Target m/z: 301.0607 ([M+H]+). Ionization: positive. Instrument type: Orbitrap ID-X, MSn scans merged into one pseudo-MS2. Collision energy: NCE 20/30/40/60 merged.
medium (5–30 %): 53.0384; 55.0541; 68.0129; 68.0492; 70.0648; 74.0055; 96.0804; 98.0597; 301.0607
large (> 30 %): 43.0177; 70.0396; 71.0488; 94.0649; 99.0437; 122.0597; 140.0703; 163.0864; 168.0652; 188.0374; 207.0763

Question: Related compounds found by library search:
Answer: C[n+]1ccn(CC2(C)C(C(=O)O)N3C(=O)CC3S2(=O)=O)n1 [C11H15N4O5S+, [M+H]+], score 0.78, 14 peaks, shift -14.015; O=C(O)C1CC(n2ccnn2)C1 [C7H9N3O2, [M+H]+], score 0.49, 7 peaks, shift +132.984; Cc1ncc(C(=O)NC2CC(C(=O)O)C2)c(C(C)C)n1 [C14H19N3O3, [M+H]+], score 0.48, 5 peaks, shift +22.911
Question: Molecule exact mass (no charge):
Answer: 300.0528
Question: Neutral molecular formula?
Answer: C10H12N4O5S
Question: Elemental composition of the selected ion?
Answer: C10H13N4O5S+
Question: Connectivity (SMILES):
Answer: CC1(Cn2ccnn2)C(C(=O)O)N2C(=O)CC2S1(=O)=O
Question: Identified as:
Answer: Tazobactam
